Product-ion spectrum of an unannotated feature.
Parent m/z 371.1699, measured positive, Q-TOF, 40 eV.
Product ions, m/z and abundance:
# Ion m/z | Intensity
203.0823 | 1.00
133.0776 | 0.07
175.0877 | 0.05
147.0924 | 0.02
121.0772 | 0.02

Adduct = [M+H]+
Fragments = 203.0823 C11H11N2O2+
Formula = C17H21F3N4O2
Rdbe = 8
Smiles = FC(F)(F)CN1CCN(C(=O)c2ccc3c(c2)NC(=O)CCN3C)CC1
